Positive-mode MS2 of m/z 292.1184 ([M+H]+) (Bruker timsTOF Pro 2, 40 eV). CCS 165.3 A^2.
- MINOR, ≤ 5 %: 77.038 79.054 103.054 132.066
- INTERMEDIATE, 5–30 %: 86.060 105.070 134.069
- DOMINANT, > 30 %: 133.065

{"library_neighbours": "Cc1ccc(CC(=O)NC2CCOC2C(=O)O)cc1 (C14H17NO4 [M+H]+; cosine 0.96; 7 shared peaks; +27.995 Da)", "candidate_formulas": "C11H13F4N5 (+1.4 ppm), C15H17NO5 (+1.5 ppm), C13H22FNOS2 (-5.4 ppm), C14H18N3O2P (-8.7 ppm), C13H16F3NO3 (+9.9 ppm); 26 CHNOPSFCl formulas within 10 ppm", "formula": "C15H17NO5", "smiles": "O=C(O)C1CN(C(=O)Cc2ccc3c(c2)CCO3)CCO1"}
